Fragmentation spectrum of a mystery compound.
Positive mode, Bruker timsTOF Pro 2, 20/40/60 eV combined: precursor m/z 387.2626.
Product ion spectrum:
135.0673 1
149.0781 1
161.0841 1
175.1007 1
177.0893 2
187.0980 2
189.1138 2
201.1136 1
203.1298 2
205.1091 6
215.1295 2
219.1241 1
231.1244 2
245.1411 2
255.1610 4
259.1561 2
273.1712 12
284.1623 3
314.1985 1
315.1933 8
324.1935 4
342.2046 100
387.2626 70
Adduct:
[M+H]+
MolecularFormula:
C19H30N8O
Which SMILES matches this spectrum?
CN(C)CC1CC(O)CN1c1cc(N2CCC(Cn3cncn3)CC2)ncn1
